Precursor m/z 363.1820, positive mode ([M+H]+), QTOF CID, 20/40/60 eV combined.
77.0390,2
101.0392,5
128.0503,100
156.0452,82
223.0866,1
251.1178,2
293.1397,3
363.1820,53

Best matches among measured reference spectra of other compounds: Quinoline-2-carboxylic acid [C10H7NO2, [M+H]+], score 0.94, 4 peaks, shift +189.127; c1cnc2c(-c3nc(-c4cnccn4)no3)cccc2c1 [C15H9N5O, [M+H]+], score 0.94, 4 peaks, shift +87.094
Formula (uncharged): C21H22N4O2
Substructure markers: 77.0390 = phenyl
What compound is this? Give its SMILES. CC(C)c1nnc(C23CCC2CCN3C(=O)c2cncc3ccccc23)o1
